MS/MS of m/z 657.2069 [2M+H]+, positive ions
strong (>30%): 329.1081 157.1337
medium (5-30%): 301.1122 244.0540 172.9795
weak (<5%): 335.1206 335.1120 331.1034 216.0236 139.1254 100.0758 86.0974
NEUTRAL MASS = 328.0990
FORMULA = C15H18ClFN2O3
SMILES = CCC1C(=O)N(CC)CCN1C(=O)c1cc(F)c(O)c(Cl)c1
INSTRUMENT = Bruker timsTOF Pro 2
COLLISION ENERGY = 40 eV
CCS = 236.1
